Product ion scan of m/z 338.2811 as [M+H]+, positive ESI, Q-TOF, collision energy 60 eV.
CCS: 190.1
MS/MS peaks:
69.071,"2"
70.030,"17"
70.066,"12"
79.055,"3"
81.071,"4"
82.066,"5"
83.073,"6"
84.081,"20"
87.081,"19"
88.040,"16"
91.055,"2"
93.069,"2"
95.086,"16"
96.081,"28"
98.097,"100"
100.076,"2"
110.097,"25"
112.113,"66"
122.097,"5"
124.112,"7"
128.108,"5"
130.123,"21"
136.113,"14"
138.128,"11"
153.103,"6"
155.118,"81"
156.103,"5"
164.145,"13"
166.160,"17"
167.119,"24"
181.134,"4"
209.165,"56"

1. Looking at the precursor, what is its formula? C19H36N3O2+
2. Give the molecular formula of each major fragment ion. 209.165 C12H21N2O+; 167.119 C9H15N2O+; 155.118 C8H15N2O+; 130.123 C7H16NO+; 112.113 C7H14N+; 110.097 C7H12N+; 98.097 C6H12N+; 96.081 C6H10N+
3. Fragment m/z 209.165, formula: C12H21N2O+
4. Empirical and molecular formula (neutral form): C19H35N3O2
5. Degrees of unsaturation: 4
6. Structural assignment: CCC1(C)CN(C(=O)NC(C)C2CCCN(C3CCC3)C2)CCO1
